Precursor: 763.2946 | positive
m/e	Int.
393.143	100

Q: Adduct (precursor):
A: [2M+Na]+
Q: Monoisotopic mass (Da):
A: 370.1529
Q: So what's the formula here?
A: C20H22N2O5
Q: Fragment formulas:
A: 393.143 C20H22N2NaO5+
Q: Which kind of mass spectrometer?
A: Bruker timsTOF Pro 2
Q: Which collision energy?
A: 40 eV
Q: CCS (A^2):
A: 273.3
